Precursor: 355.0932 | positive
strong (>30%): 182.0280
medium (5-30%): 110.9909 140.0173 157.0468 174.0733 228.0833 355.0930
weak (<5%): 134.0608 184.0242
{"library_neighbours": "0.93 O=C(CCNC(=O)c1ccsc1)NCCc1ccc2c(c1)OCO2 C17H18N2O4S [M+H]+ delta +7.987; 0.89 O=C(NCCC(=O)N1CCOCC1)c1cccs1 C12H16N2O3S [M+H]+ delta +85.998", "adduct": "[M+H]+", "formula": "C16H16F2N2O3S", "rdbe": "9", "smiles": "O=C(CCNC(=O)c1ccsc1)NCc1ccccc1OC(F)F", "instrument": "Bruker timsTOF Pro 2", "collision_energy": "20 eV", "ccs": "181.4"}
